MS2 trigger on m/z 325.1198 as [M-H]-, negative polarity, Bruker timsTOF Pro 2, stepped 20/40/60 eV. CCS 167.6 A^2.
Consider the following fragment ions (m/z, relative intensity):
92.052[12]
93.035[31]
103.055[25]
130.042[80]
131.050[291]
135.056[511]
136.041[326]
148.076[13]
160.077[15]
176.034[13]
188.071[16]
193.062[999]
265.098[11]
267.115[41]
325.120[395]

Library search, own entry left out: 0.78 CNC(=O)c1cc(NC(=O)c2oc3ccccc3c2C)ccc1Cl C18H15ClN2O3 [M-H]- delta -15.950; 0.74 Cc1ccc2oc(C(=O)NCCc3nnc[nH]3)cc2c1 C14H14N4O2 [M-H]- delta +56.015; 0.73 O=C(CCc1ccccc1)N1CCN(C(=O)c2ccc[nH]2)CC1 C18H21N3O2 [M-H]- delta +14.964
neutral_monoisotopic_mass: 326.1267
Formula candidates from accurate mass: C18H18N2O4 (+1.3 ppm), C16H23O5P (-3.8 ppm), C12H19N6O3P (+4.5 ppm), C18H21ClF2O (+6.7 ppm); 54 CHNOPSFCl formulas within 10 ppm
What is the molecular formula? C18H18N2O4
Structure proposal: NC(=O)c1cccc(OCC(=O)NC2CCc3c(O)cccc32)c1
